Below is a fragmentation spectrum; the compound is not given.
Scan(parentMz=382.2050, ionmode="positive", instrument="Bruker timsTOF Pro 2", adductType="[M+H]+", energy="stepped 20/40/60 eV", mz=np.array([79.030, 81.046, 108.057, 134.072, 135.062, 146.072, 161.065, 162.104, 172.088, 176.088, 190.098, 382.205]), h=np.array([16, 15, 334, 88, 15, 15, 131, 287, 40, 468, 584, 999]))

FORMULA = C21H24FN5O
SMILES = Cn1cc(CCNC(=O)C2CCN(c3cnccn3)CC2)c2ccc(F)cc21
